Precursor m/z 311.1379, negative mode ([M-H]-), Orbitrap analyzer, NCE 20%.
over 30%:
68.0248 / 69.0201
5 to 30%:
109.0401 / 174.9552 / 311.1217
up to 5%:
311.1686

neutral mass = 312.1447
candidate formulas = C14H16N8O (+1.5 ppm), C10H21FN4O6 (+2.1 ppm), C13H21ClN6O (-4.4 ppm), C19H18F2N2 (+4.4 ppm); 18 CHNOPSFCl formulas within 5 ppm
formula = C14H16N8O
precursor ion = C14H15N8O-
fragments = 69.0201 CHN4-, 68.0248 C2H2N3-
smiles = O=C(CCCn1cnnn1)Nc1ccc(Cn2cncn2)cc1
